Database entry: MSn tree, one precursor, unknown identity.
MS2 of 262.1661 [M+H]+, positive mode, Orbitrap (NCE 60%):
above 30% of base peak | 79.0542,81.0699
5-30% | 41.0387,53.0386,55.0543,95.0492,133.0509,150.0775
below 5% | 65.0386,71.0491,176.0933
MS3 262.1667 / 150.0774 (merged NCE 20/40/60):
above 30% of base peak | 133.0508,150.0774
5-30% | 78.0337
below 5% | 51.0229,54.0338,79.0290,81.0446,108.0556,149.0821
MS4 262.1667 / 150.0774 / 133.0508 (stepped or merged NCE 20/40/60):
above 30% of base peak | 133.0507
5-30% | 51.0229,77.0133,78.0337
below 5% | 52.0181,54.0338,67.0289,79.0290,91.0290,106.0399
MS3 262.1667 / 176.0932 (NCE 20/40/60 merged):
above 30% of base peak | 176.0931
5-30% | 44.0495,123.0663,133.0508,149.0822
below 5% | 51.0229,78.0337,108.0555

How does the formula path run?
C13H20N5O+, minus C7H12O gives C6H8N5+, minus H3N gives C6H5N4+
C13H20N5O+, minus C5H10O gives C8H10N5+
- Molecular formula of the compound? C13H19N5O
- Compound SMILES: COC1CC(Nc2ncnc3c2cnn3C)C1(C)C
